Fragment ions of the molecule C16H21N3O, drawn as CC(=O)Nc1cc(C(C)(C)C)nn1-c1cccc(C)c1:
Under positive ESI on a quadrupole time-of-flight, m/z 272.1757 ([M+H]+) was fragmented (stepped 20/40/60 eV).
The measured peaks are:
**big peaks [>30%]** 272.177 [C16H22N3O+]
**mid-size peaks [5-30%]** 120.082 / 132.070 / 147.093 / 174.104 [C10H12N3+] / 214.135 [C13H16N3+] / 216.115 [C12H14N3O+] / 230.166 [C14H20N3+]
CCS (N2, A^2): 171.4
